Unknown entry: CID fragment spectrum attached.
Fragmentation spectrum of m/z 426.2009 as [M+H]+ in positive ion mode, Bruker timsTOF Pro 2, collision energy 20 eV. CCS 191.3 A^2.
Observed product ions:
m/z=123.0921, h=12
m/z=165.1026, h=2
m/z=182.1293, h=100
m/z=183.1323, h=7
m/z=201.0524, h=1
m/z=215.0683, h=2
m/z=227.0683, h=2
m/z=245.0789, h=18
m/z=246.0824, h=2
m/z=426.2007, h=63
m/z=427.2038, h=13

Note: [M+H]+ assumed; M = 426.2009 - 1.0073 = 425.1936 Da.
Against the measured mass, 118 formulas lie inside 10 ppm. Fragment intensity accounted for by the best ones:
C16H24FN9O4 +0.2 ppm, 92%
C21H26F3N3O3 +2.3 ppm, 92%
C19H23N9O3 +2.9 ppm, 92%
On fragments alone C21H26F3N3O3 and C19H23N9O3 are a draw. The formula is C21H26F3N3O3 (+2.3 ppm, RDBE 9).
Fragment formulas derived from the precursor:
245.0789 C12H12F3O2+, loss of C9H15N3O
182.1293 C9H16N3O+, loss of C12H11F3O2
123.0921 C7H11N2+, loss of C14H16F3NO3
Fragmentation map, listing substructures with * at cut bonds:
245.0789 *C1(c2cccc(OC(F)(F)F)c2)CCOCC1
182.1293 *NC(=O)CC(C)c1c(C)n[nH]c1C
123.0921 *C(C)c1c(C)n[nH]c1C
The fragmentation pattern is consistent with Cc1n[nH]c(C)c1C(C)CC(=O)NC1(c2cccc(OC(F)(F)F)c2)CCOCC1, formula C21H26F3N3O3.
